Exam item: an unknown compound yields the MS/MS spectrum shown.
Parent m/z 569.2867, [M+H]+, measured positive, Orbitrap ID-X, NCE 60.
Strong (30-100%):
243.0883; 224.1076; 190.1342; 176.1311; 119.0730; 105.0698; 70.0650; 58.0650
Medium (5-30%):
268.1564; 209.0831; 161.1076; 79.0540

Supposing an [M+H]+ ion, M works out to 569.2867 - 1.0073 = 568.2794 Da.
Within 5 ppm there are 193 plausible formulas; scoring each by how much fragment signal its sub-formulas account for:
C32H44N2O3S2 +0.2 ppm, 100%
C28H41FN2O9 -0.3 ppm, 100%
C24H37F5N6O4 -0.4 ppm, 100%
C32H36N6O4 -0.7 ppm, 100%
Fragment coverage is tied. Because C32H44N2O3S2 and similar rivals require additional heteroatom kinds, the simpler C32H36N6O4 is chosen (-0.7 ppm; RDBE 18).
Can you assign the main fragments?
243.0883 C12H11N4O2+, loss of C20H26N2O2
224.1076 C15H14NO+, loss of C17H23N5O3
190.1342 C11H16N3+, loss of C21H21N3O4
176.1311 C11H16N2+, loss of C21H21N4O4
105.0698 C8H9+, loss of C24H28N6O4
70.0650 C4H8N+, loss of C28H29N5O4
58.0650 C3H8N+, loss of C29H29N5O4
Pieces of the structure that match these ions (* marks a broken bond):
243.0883 *Nc1nccc(N(*)c2ccc(OC)cc2OC)n1
190.1342 *Nc1ccc(N2CCN(C)CC2)cc1
176.1311 *c1ccc(N2CCN(C)CC2)cc1
105.0698 *c1c(C)cccc1C
The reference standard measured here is WH-4-023, C32H36N6O4, COc1ccc(N(C(=O)Oc2c(C)cccc2C)c2ccnc(Nc3ccc(N4CCN(C)CC4)cc3)n2)c(OC)c1.
Identify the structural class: Piperazines
